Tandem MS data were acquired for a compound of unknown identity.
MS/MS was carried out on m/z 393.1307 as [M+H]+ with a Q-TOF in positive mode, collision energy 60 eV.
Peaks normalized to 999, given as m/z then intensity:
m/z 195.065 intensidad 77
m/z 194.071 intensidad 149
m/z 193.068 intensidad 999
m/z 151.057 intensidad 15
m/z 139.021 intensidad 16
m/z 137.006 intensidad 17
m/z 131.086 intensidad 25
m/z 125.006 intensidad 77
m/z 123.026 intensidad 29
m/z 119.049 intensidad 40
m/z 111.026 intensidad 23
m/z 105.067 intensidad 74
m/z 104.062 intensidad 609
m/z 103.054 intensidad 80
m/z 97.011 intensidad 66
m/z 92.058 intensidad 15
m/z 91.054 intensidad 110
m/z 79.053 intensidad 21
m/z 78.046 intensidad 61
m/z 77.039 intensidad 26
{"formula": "C19H24N2O3S2", "groups": "amide, sulfonamide, benzene ring, thiophene", "smiles": "NS(=O)(=O)Cc1ccc(CNC(=O)c2cc3c(s2)CCCCCC3)cc1"}
